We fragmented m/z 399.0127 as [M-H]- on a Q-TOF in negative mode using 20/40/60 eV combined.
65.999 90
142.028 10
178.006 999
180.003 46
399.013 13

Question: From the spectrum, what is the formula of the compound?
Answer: C18H10ClFN4O2S
Question: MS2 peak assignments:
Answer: 178.006 C9H5ClNO-
Question: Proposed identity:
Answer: 5-(2-chlorophenyl)-N-[3-(4-fluorophenyl)-1,2,4-thiadiazol-5-yl]-1,2-oxazole-3-carboxamide
Question: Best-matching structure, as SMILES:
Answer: O=C(Nc1nc(-c2ccc(F)cc2)ns1)c1cc(-c2ccccc2Cl)on1
